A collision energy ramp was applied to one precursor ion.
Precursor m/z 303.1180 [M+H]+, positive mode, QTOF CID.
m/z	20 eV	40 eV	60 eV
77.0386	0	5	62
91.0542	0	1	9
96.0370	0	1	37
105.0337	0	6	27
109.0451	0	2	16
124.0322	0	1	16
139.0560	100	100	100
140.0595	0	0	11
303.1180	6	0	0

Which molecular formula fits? C13H19FN2O3S. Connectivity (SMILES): CNS(=O)(=O)C1CCN(Cc2ccc(OC)c(F)c2)C1.
